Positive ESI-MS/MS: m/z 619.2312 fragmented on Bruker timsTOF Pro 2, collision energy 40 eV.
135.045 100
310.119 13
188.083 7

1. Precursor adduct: [2M+H]+
2. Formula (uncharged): C17H15N3O3
3. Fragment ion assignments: 310.119 C17H16N3O3+; 188.083 C10H10N3O+; 135.045 C8H7O2+
4. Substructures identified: nitrile; urea; benzene ring
5. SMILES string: N#Cc1cccc(CNC(=O)NCc2ccc3c(c2)OCO3)c1
